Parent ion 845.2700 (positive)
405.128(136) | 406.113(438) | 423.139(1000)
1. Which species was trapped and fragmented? [2M+H]+
2. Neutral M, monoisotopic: 422.1312
3. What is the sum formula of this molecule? C20H23FN2O5S
4. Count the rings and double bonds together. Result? 10
5. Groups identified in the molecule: amide, alcohol, methoxy, sulfonamide, benzene ring, pyrrolidine, aryl fluoride
6. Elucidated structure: C(N)(=O)c1cc(S(=O)(=O)N2CCC(CO)(Cc3ccc(F)cc3)C2)ccc1OC
7. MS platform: Bruker timsTOF Pro 2
8. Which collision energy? 40 eV
9. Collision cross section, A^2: 268.3
